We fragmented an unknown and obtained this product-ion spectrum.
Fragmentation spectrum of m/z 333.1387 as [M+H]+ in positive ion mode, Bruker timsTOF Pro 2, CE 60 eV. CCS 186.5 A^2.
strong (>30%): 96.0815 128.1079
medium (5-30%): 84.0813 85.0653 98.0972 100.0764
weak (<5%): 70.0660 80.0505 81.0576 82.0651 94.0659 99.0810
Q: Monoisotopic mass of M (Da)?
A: 332.1307
Q: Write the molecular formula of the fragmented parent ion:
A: C16H21N4O2S+
Q: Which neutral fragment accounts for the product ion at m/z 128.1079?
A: C9H7N3OS
Q: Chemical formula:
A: C16H20N4O2S
Q: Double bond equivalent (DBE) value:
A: 9
Q: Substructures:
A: amide; methoxy; tertiary amine; benzene ring; piperidine
Q: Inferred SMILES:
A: n1nc(CN2CCCC(OC)C2)sc1C(=O)Nc1ccccc1
